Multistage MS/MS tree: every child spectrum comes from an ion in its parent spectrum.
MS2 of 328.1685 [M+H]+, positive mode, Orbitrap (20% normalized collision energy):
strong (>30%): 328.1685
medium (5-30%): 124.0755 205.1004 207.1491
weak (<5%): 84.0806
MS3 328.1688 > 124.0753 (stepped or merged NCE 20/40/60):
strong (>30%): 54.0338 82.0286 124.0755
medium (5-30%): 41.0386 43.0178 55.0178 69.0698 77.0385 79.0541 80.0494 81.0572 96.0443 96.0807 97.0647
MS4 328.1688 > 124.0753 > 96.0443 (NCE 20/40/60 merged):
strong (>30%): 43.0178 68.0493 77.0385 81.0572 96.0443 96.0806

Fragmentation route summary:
C15H26N3O3S+ -(C8H16N2O2S)-> C7H10NO+ -(C2H4)-> C5H6NO+
1. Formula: C15H25N3O3S
2. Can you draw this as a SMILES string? CC(C)c1ocnc1CN1CCCC(NS(=O)(=O)C2CC2)C1
